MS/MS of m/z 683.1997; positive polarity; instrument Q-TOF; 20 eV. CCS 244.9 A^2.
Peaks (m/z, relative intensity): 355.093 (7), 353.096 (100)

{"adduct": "[2M+Na]+", "formula": "C14H19FN2O4S"}
